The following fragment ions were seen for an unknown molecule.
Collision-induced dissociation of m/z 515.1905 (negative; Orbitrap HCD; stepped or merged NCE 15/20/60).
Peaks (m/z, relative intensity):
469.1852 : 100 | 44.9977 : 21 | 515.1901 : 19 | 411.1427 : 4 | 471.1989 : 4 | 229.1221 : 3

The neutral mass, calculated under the [M+HCOO]- assumption, is 515.1905 - 44.9982 = 470.1923 Da.
130 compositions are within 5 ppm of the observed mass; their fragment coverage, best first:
C27H31FO4S -0.9 ppm, 100%
C23H22N10O2 -0.9 ppm, 100%
C25H25F3N4O2 -1.4 ppm, 100%
C26H30O8 -3.8 ppm, 100%
C21H39ClO5S2 -1.0 ppm, 97%
Tie-break: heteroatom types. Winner C26H30O8 (-3.8 ppm, RDBE 12); runner-up C23H22N10O2 needs more element kinds.
Peak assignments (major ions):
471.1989 C26H31O8-, loss of carbon dioxide (CO2)
469.1852 C26H29O8-, loss of formic acid from the adduct (CH2O2)
411.1427 C23H23O7-, loss of C4H8O3
229.1221 C15H17O2-, loss of C12H14O8
44.9977 CHO2-, loss of C26H30O8
NP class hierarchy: Terpenoids / Triterpenoids / Limonoids
Compound: Limonin. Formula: C26H30O8. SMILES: CC1(C)OC2CC(=O)OCC23C1CC(=O)C1(C)C3CCC2(C)C(c3ccoc3)OC(=O)C3OC321.
Why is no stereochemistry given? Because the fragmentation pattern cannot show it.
